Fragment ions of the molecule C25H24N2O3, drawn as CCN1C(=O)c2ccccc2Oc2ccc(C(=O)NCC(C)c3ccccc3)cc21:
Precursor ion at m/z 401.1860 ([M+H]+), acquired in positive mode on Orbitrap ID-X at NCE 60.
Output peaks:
INTENSE, > 30 % | 91.0536
MODERATE, 5–30 % | 182.0599 195.0675 210.0548 210.0912 212.0703 238.0500 238.0863 240.1019 266.0811
FAINT, ≤ 5 % | 182.0959 222.0914
